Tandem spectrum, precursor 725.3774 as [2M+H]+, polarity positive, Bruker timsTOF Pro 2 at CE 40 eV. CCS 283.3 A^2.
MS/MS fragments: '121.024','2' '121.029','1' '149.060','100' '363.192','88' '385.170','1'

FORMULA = C19H26N2O5
SMILES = CCOc1ccc(C(=O)N2CCC(NC(=O)C3COCCO3)CC2)cc1
NAME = N-[1-(4-ethoxybenzoyl)piperidin-4-yl]-1,4-dioxane-2-carboxamide
